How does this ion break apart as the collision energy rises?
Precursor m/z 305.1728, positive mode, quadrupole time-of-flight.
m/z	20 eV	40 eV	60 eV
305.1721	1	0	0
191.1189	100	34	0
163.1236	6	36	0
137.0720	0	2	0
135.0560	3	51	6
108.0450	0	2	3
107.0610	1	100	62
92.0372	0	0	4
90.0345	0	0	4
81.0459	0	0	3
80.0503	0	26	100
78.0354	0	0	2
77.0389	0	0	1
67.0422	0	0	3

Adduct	[M+H]+
Formula	C14H20N6O2
Name	5-cyclopropyl-N-(5-methoxy-1H-1,2,4-triazol-3-yl)-1-(2-methylpropyl)-1H-pyrazole-4-carboxamide
Smiles	COc1nc(NC(=O)c2cnn(CC(C)C)c2C2CC2)n[nH]1
